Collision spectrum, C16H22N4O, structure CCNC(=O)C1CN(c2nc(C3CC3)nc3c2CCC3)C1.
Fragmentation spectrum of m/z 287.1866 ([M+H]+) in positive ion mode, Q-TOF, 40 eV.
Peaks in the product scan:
**Big peaks [30-100%]** 188.1189 [C11H14N3+] / 121.0765 [C7H9N2+]
**Mid-size peaks [5-30%]** 176.1187 [C10H14N3+] / 159.0922 [C10H11N2+] / 287.1865 [C16H23N4O+] / 94.0655 [C6H8N+] / 216.1496 [C13H18N3+]
**Small peaks [0-5%]** 82.0655 [C5H8N+] / 132.0812 / 214.1339 [C13H16N3+]
CCS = 174.9
